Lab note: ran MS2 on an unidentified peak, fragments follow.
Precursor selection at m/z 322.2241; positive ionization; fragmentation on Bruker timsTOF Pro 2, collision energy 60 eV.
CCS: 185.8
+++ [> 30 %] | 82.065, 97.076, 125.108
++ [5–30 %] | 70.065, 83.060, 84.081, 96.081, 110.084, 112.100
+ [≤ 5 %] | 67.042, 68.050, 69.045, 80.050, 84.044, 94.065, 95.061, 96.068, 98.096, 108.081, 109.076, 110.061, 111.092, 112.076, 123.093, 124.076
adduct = [M+H]+
neutral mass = 321.2165
precursor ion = C16H28N5O2+
fragments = 125.108 C7H13N2+, 97.076 C5H9N2+, 82.065 C5H8N+
formula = C16H27N5O2
rdbe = 6
groups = amide, tertiary amine, piperazine
smiles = CCc1nnc(C(C)N2CCN(CCC(=O)NC3CC3)CC2)o1
name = N-cyclopropyl-3-{4-[1-(5-ethyl-1,3,4-oxadiazol-2-yl)ethyl]piperazin-1-yl}propanamide
